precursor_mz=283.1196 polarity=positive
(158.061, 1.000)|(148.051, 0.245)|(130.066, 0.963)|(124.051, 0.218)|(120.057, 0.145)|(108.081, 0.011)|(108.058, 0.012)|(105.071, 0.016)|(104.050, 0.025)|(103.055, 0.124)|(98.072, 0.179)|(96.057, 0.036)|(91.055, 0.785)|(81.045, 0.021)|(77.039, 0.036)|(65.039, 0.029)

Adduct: [M+H]+. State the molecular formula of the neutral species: C15H14N4O2. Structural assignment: c1(NC(=O)c2cc(-c3ccc(C)cc3)no2)cc(C)n[nH]1. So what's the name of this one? N-(3-methyl-1H-pyrazol-5-yl)-3-(4-methylphenyl)-1,2-oxazole-5-carboxamide. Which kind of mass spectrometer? Bruker timsTOF Pro 2. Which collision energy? 40 eV. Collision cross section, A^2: 173.5.
